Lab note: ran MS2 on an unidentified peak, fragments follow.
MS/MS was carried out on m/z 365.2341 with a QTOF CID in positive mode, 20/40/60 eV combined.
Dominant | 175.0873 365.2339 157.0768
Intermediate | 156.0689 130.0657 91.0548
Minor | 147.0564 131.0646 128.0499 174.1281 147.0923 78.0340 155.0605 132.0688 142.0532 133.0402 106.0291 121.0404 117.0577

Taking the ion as [M+H]+, the neutral mass is 365.2341 - 1.0073 = 364.2268 Da.
29 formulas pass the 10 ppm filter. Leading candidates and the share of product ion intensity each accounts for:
C22H28N4O +1.4 ppm, 99%
C19H29FN4O2 -1.7 ppm, 98%
C20H33N2O2P -3.1 ppm, 98%
C19H32N4OS -7.8 ppm, 99%
Tie-break: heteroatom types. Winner C22H28N4O (+1.4 ppm, RDBE 11); runner-up C19H32N4OS needs more element kinds.
Taking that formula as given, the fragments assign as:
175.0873 C10H11N2O+, loss of C12H18N2
157.0768 C10H9N2+, loss of C12H20N2O
156.0689 C10H8N2+, loss of C12H21N2O
147.0564 C8H7N2O+, loss of C14H22N2
130.0657 C9H8N+, loss of C13H21N3O
91.0548 C7H7+, loss of C15H22N4O; benzyl/tropylium
Q: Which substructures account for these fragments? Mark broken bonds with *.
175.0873 *C(=O)c1cccnc1N1CCCC1
91.0548 *Cc1ccccc1
Solution: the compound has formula C22H28N4O and SMILES O=C(NC1CCN(Cc2ccccc2)CC1)c1cccnc1N1CCCC1.
